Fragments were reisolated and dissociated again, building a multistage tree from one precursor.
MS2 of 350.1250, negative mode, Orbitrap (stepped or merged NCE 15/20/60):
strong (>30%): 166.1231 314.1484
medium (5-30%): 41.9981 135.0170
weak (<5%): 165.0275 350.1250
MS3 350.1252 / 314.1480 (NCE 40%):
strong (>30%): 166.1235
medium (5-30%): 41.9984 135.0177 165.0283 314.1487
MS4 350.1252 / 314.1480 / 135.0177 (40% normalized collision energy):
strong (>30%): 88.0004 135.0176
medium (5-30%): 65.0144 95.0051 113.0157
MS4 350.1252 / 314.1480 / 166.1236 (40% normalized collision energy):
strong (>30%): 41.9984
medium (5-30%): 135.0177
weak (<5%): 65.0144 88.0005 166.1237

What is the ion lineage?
C15H20ClF3N3O-, minus ClH gives C15H19F3N3O-, minus C11H17NO gives C4H2F3N2-
C15H20ClF3N3O-, minus ClH gives C15H19F3N3O-, minus C5H3F3N2 gives C10H16NO-
- Adduct: [M+Cl]-
- Suggest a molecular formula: C15H20F3N3O
- Proposed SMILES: O=C(NCc1ncc(C(F)(F)F)[nH]1)C1CC1C1CCCCC1
- Identify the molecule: 2-cyclohexyl-N-{[4-(trifluoromethyl)-1H-imidazol-2-yl]methyl}cyclopropane-1-carboxamide
